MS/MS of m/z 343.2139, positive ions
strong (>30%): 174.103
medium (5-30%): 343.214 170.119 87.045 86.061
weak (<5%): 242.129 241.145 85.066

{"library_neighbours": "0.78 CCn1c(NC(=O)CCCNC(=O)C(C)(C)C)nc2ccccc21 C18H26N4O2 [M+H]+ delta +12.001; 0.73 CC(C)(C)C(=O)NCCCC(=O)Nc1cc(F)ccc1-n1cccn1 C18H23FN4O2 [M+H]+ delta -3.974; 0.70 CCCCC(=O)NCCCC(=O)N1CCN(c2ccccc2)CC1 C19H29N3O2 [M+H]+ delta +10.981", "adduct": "[M+H]+", "formula": "C19H26N4O2", "groups": "amide, benzene ring, pyrazole", "smiles": "CN(C(=O)CCCNC(=O)C(C)(C)C)c1cc(-c2ccccc2)[nH]n1", "instrument": "Bruker timsTOF Pro 2", "collision_energy": "20 eV", "ccs": "183.5"}
